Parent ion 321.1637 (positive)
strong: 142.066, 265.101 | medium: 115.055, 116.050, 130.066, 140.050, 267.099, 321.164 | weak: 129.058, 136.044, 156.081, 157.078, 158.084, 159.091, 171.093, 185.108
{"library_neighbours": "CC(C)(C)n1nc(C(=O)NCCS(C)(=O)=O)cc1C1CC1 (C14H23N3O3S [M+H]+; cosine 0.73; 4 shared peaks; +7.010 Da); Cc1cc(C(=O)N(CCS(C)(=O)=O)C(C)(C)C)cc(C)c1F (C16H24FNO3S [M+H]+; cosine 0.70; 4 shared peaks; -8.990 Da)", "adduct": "[M+H]+", "candidate_formulas": "C17H24N2O2S (+1.8 ppm), C22H21FO (-3.8 ppm), C16H29ClO2S (-3.9 ppm), C18H25O3P (+7.2 ppm); 34 CHNOPSFCl formulas within 10 ppm", "formula": "C17H24N2O2S", "fragments": "265.101 C13H17N2O2S+, 142.066 C10H8N+, 130.066 C9H8N+", "smiles": "CC(C)(C)N(CCS(C)(=O)=O)Cc1ccc2ccccc2n1", "name": "tert-butyl(2-methanesulfonylethyl)[(quinolin-2-yl)methyl]amine", "instrument": "Bruker timsTOF Pro 2", "collision_energy": "20/40/60 eV combined", "ccs": "169.9"}
